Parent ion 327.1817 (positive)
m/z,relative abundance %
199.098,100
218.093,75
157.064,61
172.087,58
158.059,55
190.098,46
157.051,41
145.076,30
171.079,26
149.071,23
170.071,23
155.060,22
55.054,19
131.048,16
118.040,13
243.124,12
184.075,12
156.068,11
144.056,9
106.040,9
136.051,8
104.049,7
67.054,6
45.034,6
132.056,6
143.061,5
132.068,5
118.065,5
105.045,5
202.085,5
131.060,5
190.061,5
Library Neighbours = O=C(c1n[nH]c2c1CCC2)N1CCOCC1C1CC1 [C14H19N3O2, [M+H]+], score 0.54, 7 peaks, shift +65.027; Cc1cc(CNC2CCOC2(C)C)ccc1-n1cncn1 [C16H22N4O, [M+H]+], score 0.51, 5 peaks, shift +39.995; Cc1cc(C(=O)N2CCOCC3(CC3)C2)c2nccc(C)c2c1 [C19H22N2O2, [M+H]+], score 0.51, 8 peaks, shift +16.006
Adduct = [M+H]+
Neutral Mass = 326.1743
Candidate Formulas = C18H22N4O2 (+0.5 ppm), C15H26ClF3N2 (+2.3 ppm), C10H26N6O4S (+2.5 ppm); 16 CHNOPSFCl formulas within 5 ppm
Formula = C18H22N4O2
Precursor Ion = C18H23N4O2+
Fragments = 199.098 C11H11N4+; 172.087 C10H10N3+; 158.059 C8H6N4+; 157.064 C9H7N3+; 157.051 C8H5N4+
Smiles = O=C(c1ccnc2nc(CC3CC3)[nH]c12)N1CCOCC12CCC2
Instrument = Orbitrap ID-X
Collision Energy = NCE 60%
